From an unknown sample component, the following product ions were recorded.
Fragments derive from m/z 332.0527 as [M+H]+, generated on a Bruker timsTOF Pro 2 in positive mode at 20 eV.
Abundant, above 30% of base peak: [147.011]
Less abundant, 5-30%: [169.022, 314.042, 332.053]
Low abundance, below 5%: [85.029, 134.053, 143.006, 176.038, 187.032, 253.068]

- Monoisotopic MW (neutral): 331.0445
- Assign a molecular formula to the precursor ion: C14H16ClFNO3S+
- Which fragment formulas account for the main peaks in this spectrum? 314.042 C14H14ClFNO2S+; 169.022 C9H7ClF+; 147.011 C5H7O3S+
- Deduce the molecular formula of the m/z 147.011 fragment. C5H7O3S+
- Which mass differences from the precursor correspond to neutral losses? H2O (water) to 314.042
- Based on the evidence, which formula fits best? C14H15ClFNO3S
- RDBE: 7
- Identify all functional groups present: amide, benzene ring, aryl fluoride, aryl chloride
- Structural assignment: CS(=O)(=O)C1(C(=O)NC2CC2c2c(F)cccc2Cl)CC1
